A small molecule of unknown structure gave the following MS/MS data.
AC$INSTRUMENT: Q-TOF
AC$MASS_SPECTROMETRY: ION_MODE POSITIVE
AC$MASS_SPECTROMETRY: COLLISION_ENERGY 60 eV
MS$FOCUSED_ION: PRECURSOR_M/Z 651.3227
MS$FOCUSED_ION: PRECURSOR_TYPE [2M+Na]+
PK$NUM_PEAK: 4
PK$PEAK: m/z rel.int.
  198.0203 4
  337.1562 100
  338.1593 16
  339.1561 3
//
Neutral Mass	314.1664
Precursor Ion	C30H52N4NaO6S2+
Fragments	198.0203 C6H9NNaO3S+
Formula	C15H26N2O3S
Rdbe	4
Groups	sulfone; urea
Smiles	O=C(NCC1CCCS1(=O)=O)NC1CC1C1CCCCC1
